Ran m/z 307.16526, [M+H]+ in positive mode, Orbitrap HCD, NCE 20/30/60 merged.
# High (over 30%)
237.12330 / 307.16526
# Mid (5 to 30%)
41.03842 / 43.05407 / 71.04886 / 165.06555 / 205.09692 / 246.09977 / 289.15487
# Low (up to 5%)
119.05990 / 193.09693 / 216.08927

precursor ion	C16H23N2O4+
fragments	289.15487 C16H21N2O3+, 246.09977 C13H14N2O3+, 237.12330 C12H17N2O3+, 205.09692 C11H13N2O2+, 165.06555 C8H9N2O2+, 71.04886 C4H7O+, 43.05407 C3H7+, 41.03842 C3H5+
neutral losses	H2O (water) to 289.15487
formula	C16H22N2O4
smiles	CCCC(=O)Nc1cc(C(=O)OC)ccc1N1CCOCC1
